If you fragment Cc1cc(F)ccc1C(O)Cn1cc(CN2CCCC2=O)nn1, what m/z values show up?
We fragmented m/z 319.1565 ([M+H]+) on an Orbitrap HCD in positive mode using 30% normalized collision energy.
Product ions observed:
86.0600:59[C4H8NO+] 98.0601:56[C5H8NO+] 122.0601:47 123.0605:44[C8H8F+] 135.0605:38[C9H8F+] 139.0554:50[C8H8FO+] 167.0929:89[C7H11N4O+] 188.0872:100
